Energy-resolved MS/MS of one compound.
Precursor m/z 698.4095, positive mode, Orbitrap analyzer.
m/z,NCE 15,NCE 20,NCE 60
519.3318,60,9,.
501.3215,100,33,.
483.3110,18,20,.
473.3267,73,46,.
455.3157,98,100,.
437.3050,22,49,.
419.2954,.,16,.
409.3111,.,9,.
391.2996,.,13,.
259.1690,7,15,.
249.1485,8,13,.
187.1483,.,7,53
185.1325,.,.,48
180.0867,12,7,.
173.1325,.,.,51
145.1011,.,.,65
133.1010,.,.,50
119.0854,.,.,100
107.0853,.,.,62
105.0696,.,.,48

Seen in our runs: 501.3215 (C30H45O6+) tops the low-energy scan, 119.0854 (C9H11+) tops the high-energy scan.
Q: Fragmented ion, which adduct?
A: [M+NH4]+
Q: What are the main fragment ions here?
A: 519.3318 C30H47O7+, 501.3215 C30H45O6+, 483.3110 C30H43O5+, 473.3267 C29H45O5+, 455.3157 C29H43O4+, 437.3050 C29H41O3+, 419.2954 C29H39O2+, 391.2996 C28H39O+
Q: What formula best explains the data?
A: C36H56O12
Q: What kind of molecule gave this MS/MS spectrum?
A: Lipids and lipid-like molecules > Prenol lipids > Terpene glycosides
Q: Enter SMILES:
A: C1=C2C3C(C(=O)OC4OC(CO)C(O)C(O)C4O)(CCC(C)C3(C)O)CCC2(C)C2(C)CCC3C(C)(CC(O)C(O)C3(C)C(=O)O)C2C1
Q: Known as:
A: Suavissimoside R1
